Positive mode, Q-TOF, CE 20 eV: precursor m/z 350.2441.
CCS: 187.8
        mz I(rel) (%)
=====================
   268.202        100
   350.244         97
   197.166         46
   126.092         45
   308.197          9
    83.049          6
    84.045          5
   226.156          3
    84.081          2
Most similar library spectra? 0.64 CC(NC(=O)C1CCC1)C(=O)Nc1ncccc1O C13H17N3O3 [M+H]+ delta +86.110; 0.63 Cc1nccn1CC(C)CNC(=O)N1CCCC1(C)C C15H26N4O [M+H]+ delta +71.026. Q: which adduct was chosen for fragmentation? [M+H]+. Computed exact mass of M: 349.2365. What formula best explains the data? C19H31N3O3. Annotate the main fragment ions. 268.202 C14H26N3O2+, 197.166 C11H21N2O+, 126.092 C7H12NO+. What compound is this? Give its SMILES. CC1CC1C(=O)N(C)C1CCCN(C(=O)C2CCC(=O)N2C(C)C)C1.
